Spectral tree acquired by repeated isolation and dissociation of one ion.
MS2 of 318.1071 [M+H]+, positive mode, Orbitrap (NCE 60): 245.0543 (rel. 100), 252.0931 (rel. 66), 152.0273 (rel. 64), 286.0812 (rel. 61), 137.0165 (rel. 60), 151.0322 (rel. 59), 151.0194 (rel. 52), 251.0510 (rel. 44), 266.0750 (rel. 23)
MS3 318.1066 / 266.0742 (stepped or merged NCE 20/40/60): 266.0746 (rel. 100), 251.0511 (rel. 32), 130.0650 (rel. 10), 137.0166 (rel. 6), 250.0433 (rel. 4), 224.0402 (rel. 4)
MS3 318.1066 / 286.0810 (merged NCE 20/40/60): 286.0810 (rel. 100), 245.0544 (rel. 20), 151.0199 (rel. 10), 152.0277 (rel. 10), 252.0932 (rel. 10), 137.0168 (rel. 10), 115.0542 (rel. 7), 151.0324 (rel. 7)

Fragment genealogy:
C16H17FN3OS+, minus CH5FO gives C15H12N3S+
C16H17FN3OS+, minus CH4O gives C15H13FN3S+
FORMULA: C16H16FN3OS
SMILES: COC(C)(CNc1nc2cnccc2s1)c1ccccc1F
